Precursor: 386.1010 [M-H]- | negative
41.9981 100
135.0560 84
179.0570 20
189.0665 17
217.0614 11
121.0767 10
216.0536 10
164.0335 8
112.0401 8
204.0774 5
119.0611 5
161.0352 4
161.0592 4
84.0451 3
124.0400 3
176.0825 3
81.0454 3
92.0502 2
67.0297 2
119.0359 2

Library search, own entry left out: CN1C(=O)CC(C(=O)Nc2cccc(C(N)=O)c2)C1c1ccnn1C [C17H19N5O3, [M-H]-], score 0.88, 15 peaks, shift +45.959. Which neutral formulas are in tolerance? C19H18F5NS (+0.7 ppm), C11H23ClFN7OS2 (+1.2 ppm), C11H17N9O5S (+2.4 ppm), C9H19F5N5O4P (-3.1 ppm), C18H18ClN5O3 (-4.0 ppm); 65 CHNOPSFCl formulas within 5 ppm. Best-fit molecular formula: C18H18ClN5O3. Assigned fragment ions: 204.0774 C10H10N3O2-, 189.0665 C10H9N2O2-, 179.0570 C7H7N4O2-, 135.0560 C7H7N2O-, 41.9981 CNO-. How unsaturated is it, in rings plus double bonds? 12. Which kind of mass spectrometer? Orbitrap ID-X. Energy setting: NCE 60%.
